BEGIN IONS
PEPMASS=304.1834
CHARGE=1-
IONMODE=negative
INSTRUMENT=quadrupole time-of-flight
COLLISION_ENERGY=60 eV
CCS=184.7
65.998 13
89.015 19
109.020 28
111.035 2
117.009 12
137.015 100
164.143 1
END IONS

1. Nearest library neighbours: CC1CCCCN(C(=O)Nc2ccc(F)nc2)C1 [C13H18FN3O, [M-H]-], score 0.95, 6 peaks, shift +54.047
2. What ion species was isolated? [M-H]-
3. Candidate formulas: C17H24FN3O (+1.1 ppm), C19H28ClN (-1.2 ppm), C16H29ClFNO (-4.9 ppm), C10H21F2N9 (+6.2 ppm); 13 CHNOPSFCl formulas within 10 ppm
4. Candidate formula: C17H24FN3O
5. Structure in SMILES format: CC1CCN(C(=O)Nc2ccc(F)nc2)CC12CCCCC2
6. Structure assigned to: N-(6-fluoropyridin-3-yl)-5-methyl-2-azaspiro[5.5]undecane-2-carboxamide
